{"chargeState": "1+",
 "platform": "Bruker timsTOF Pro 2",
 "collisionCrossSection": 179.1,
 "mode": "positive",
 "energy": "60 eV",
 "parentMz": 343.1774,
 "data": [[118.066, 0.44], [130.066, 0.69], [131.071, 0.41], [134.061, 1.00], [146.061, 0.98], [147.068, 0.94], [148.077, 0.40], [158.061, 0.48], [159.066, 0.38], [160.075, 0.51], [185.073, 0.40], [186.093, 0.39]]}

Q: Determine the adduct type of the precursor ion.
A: [M+H]+
Q: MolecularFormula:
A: C18H22N4O3
Q: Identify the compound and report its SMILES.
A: Cc1ccc2c(c1)N(C(=O)c1cn(CC3(C)COC3)nn1)CC(C)O2
